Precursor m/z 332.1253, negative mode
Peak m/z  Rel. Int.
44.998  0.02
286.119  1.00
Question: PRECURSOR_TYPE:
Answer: [M+HCOO]-
Question: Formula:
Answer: C15H17N3O3
Question: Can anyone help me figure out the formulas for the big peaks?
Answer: 286.119 C15H16N3O3-
Question: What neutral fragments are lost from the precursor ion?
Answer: CH2O2 (formic acid from the adduct) to 286.119
Question: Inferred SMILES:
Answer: CC(C)NC(=O)CNC(=O)c1ccnc(-c2ccco2)c1
Question: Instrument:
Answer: Orbitrap ID-X
Question: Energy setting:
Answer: NCE 15
